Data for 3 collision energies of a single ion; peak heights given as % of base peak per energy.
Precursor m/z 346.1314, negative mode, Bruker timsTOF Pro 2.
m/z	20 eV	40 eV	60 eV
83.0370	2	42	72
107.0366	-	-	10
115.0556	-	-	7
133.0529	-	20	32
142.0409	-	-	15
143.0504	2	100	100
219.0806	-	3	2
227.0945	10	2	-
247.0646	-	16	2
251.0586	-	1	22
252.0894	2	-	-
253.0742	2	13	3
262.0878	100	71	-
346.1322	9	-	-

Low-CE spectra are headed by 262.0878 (C17H12NO2-); high-CE spectra are headed by 143.0504 (C10H7O-).
ADDUCT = [M-H]-
FRAGMENTS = 262.0878 C17H12NO2-; 253.0742 C13H9N4O2-; 251.0586 C13H7N4O2-; 143.0504 C10H7O-; 142.0409 C8H4N3-; 133.0529 C6H5N4-; 83.0370 C2H3N4-
FORMULA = C19H17N5O2
SMILES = CC1=C(C(=O)Nc2ccccc2)C(c2cccc(O)c2)n2ncnc2N1
